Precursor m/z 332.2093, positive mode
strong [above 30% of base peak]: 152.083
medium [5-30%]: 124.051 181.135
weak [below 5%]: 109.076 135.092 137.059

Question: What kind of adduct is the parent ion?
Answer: [M+H]+
Question: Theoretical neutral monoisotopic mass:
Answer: 331.2008
Question: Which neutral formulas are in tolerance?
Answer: C12H28F3N5S (+0.8 ppm), C9H27ClFN9O (+2.8 ppm), C17H25N5O2 (+3.6 ppm), C17H33NOS2 (+5.0 ppm); 16 CHNOPSFCl formulas within 10 ppm
Question: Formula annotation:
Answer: C17H25N5O2
Question: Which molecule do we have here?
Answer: rac-(2R,3R)-N-(3-ethyl-1-methyl-1H-pyrazol-5-yl)-2-(1-ethyl-1H-pyrazol-4-yl)oxane-3-carboxamide
Question: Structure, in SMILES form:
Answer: CCc1cc(NC(=O)C2CCCOC2c2cnn(CC)c2)n(C)n1
Question: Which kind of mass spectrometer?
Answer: Bruker timsTOF Pro 2
Question: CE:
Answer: 40 eV
